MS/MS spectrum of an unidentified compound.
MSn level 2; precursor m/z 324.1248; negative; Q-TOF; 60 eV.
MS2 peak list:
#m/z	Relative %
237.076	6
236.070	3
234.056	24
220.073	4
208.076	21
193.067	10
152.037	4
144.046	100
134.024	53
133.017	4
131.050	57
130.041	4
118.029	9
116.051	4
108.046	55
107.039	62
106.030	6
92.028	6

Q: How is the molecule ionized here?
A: [M-H]-
Q: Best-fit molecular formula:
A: C19H19NO4
Q: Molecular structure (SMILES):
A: CC(C)Oc1ccc(C(=O)O)cc1NC(=O)C1Cc2ccccc21
